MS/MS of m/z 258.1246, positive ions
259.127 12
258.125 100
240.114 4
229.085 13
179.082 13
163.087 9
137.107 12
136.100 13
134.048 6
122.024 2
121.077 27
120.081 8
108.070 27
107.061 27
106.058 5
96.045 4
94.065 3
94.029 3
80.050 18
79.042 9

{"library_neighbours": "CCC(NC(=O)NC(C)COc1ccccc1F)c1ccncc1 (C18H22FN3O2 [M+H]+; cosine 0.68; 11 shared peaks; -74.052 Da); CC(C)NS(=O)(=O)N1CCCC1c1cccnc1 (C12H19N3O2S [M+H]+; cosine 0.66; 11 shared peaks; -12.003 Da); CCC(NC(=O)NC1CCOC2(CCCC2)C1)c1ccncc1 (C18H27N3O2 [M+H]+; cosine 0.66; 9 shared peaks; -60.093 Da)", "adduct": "[M+H]+", "formula": "C14H15N3O2", "fragments": "229.085 C12H11N3O2+, 121.077 C7H9N2+, 108.070 C6H8N2+, 107.061 C6H7N2+, 80.050 C5H6N+", "smiles": "CCC(NC(=O)c1ncccc1O)c1ccncc1", "name": "3-hydroxy-N-[1-(pyridin-4-yl)propyl]pyridine-2-carboxamide", "instrument": "Bruker timsTOF Pro 2", "collision_energy": "stepped 20/40/60 eV", "ccs": "165.4"}
